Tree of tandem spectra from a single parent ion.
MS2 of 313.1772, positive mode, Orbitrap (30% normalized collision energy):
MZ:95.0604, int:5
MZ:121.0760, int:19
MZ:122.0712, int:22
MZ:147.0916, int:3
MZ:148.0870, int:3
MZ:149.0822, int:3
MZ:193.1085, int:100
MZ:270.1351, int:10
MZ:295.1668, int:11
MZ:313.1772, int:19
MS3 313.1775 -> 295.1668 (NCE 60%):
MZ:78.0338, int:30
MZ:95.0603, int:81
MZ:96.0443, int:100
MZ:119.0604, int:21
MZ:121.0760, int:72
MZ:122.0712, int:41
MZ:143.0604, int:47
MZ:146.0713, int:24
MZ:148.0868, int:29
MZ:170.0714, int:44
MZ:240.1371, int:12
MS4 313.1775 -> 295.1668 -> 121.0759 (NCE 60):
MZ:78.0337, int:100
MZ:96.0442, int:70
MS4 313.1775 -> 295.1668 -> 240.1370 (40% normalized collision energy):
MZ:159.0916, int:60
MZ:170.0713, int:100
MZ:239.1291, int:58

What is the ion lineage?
C16H21N6O+ -(H2O)-> C16H19N6+ -(C9H10N4)-> C7H9N2+
1. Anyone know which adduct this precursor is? [M+H]+
2. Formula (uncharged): C16H20N6O
3. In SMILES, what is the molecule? CNc1nc(C)cc(C(=O)N2CCN(c3ccccn3)CC2)n1
